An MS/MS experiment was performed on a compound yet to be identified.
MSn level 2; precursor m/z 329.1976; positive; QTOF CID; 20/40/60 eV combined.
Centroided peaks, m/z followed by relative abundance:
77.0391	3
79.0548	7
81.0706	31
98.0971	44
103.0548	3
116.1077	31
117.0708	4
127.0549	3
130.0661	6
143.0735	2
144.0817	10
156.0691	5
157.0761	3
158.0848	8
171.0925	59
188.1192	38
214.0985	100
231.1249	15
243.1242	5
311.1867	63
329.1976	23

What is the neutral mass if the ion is [M+H]+? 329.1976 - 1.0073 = 328.1903 Da.
Mass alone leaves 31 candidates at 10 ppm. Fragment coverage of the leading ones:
C9H26FN8O2P +0.9 ppm, 93%
C18H24N4O2 +1.2 ppm, 100%
C10H28N6O4S +3.2 ppm, 73%
C11H21FN10O +5.9 ppm, 85%
C14H20N10 +9.4 ppm, 79%
With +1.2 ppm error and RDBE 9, C18H24N4O2 fits the fragments better than the alternatives.
Identify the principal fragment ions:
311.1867 C18H23N4O+, loss of water (H2O)
214.0985 C12H12N3O+, loss of C6H13NO
188.1192 C11H14N3+, loss of C7H11NO2
171.0925 C11H11N2+, loss of C7H14N2O2
98.0971 C6H12N+, loss of C12H13N3O2
Verdict: N(CC1CCCC1O)C(=O)NCCc1ccc(-n2cccn2)cc1 (formula C18H24N4O2).
